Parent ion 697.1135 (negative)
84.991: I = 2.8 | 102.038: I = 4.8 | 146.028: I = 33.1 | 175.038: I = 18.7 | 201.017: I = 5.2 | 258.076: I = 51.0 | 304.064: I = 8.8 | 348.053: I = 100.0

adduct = [2M-H]-
formula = C14H14F3NO4S
fragments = 146.028 C5H8NO2S-, 102.038 C4H8NS-
smiles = O=C(Cc1ccc(OC(F)(F)F)cc1)NC1(C(=O)O)CCSC1
instrument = Bruker timsTOF Pro 2
collision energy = stepped 20/40/60 eV
ccs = 251.0
